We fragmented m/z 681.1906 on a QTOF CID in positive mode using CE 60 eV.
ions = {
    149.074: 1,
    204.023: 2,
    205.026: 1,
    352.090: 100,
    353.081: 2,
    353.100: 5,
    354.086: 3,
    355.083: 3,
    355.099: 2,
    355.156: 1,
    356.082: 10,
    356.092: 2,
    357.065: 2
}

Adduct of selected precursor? [2M+Na]+
Exact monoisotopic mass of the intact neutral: 329.0998
Identify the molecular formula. C17H16FN3OS
Q: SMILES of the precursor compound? O=C(Cc1cn2ccsc2n1)NC(c1ccc(F)cc1)C1CC1
